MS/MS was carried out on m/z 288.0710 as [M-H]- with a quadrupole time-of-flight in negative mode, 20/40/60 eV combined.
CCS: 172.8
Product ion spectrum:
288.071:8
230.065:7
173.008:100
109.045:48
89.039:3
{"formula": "C12H16FNO4S", "smiles": "CCCN(CC(=O)O)S(=O)(=O)c1ccc(F)cc1C"}
